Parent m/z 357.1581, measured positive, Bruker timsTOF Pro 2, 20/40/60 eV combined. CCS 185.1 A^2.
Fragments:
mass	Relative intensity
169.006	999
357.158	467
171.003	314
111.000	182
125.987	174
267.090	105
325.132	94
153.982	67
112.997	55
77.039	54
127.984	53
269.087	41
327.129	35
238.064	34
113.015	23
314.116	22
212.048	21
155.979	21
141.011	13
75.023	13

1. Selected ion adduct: [M+H]+
2. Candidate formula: C17H25ClN2O4
3. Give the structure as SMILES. COCC(COC)N1CCN(C(=O)c2cc(Cl)ccc2OC)CC1
4. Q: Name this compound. 1-(5-chloro-2-methoxybenzoyl)-4-(1,3-dimethoxypropan-2-yl)piperazine
